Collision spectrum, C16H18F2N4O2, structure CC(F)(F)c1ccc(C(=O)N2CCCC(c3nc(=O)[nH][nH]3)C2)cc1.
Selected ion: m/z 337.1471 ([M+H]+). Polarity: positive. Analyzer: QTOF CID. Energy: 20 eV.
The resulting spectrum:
149.040 Th / 28 "C9H6FO+";
169.046 Th / 20 "C9H7F2O+";
317.142 Th / 100 "C16H18FN4O2+";
337.148 Th / 26 "C16H19F2N4O2+"
Ion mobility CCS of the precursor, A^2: 181.1
